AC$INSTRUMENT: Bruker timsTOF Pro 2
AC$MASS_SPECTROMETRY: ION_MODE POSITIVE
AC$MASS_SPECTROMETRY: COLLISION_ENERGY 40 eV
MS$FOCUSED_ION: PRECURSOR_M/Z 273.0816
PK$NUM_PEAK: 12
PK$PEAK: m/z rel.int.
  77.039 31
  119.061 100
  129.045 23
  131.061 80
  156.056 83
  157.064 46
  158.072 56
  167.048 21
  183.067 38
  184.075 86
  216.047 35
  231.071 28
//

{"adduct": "[M+H]+", "formula": "C13H12N4OS", "groups": "amide, nitrile, thioether, benzene ring, pyrazole", "smiles": "c1ccc(-n2nc(SC)c(C#N)c2NC(C)=O)cc1"}
